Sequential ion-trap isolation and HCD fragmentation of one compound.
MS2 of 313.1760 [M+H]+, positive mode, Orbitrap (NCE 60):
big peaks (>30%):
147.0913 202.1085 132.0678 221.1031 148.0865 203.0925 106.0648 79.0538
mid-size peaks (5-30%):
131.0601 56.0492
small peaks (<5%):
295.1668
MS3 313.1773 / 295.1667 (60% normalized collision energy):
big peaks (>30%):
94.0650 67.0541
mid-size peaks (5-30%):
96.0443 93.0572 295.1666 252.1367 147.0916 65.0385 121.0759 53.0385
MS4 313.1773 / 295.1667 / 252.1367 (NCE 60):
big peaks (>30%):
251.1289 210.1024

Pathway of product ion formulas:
C16H21N6O+, minus H2O gives C16H19N6+, minus CH3N2 gives C15H16N4+
{"formula": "C16H20N6O", "smiles": "Cc1nn(C)c(C)c1-c1cc(C(=O)NCCn2cccc2)[nH]n1"}
